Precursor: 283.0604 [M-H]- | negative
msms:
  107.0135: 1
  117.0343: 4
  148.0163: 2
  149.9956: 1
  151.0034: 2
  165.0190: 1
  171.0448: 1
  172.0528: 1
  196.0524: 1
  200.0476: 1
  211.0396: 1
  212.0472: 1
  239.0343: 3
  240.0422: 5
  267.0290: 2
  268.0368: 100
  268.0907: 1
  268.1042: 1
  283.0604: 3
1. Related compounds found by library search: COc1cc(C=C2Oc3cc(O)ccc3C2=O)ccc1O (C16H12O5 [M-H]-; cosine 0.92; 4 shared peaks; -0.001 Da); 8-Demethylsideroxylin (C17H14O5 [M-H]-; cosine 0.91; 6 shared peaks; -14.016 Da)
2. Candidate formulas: C11H13ClN4O3 (+0.2 ppm), C10H13N4O4P (+0.8 ppm), C14H14F2O2S (-2.0 ppm), C8H13F5O5 (-2.2 ppm), C16H12O5 (-2.8 ppm); 22 CHNOPSFCl formulas within 5 ppm
3. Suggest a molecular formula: C16H12O5
4. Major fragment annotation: 268.0368 C15H8O5-, 240.0422 C14H8O4-, 239.0343 C14H7O4-, 117.0343 C8H5O-
5. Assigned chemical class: Phenylpropanoids and polyketides > Flavonoids > O-methylated flavonoids
6. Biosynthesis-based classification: Shikimates and Phenylpropanoids > Flavonoids > Flavones
7. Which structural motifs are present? phenol; methoxy; benzene ring
8. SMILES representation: COc1cc(O)c2c(=O)cc(-c3ccc(O)cc3)oc2c1
9. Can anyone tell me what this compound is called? Genkwanin
10. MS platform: Orbitrap ID-X
11. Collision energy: NCE 45%
